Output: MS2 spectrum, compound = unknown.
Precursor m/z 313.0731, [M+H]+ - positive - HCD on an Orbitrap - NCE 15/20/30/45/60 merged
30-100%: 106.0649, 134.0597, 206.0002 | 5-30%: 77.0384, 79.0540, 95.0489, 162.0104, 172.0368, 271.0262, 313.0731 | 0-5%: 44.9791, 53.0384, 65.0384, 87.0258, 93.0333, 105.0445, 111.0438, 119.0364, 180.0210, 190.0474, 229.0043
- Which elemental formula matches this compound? C17H13ClN2O2
- What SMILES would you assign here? CN(C(=O)Oc1ccc(Cl)c2cccnc12)c1ccccc1
